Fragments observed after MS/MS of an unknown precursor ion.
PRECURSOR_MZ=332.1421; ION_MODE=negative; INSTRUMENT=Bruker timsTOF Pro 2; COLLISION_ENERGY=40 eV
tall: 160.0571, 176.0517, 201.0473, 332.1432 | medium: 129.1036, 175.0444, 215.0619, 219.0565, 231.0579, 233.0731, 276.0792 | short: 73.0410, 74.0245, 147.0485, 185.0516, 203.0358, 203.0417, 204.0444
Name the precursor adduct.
[M-H]-
Neutral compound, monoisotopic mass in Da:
333.1489
For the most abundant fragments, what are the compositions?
201.0473 C11H6FN2O-; 176.0517 C10H7FNO-; 175.0444 C10H6FNO-; 160.0571 C10H7FN-; 129.1036 C6H13N2O-
Assignment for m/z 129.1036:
C6H13N2O-
Lost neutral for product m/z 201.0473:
C6H13NO2
Identify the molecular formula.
C17H20FN3O3
Structural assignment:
Cc1cc(F)cc2c(=O)c(C(=O)NCC(=O)NC(C)(C)C)c[nH]c12
